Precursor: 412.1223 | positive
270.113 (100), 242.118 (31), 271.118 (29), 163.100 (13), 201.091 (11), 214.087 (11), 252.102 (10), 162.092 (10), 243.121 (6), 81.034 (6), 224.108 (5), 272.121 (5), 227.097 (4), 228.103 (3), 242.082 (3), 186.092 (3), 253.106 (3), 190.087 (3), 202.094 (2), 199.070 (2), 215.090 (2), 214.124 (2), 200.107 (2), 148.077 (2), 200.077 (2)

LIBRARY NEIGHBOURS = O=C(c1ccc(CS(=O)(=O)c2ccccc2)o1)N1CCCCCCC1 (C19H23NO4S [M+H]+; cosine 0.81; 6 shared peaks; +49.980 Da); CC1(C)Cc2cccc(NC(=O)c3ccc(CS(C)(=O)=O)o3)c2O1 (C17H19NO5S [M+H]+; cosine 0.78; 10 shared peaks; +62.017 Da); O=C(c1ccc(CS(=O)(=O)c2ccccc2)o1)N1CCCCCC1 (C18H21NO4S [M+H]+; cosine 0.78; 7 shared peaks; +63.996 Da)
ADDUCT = [M+H]+
NEUTRAL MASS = 411.1140
CANDIDATE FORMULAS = C24H23Cl2NO (-1.6 ppm), C19H23Cl2F4N (+1.6 ppm), C22H21NO5S (+2.4 ppm), C18H15ClFN9 (+6.6 ppm), C12H23ClFN9S2 (-9.8 ppm); 190 CHNOPSFCl formulas within 10 ppm
FORMULA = C22H21NO5S
SMILES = COc1ccc2c(c1)CCCN2C(=O)c1ccc(CS(=O)(=O)c2ccccc2)o1
NAME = 1-{5-[(benzenesulfonyl)methyl]furan-2-carbonyl}-6-methoxy-1,2,3,4-tetrahydroquinoline
INSTRUMENT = Bruker timsTOF Pro 2
COLLISION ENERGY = 40 eV
CCS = 199.7
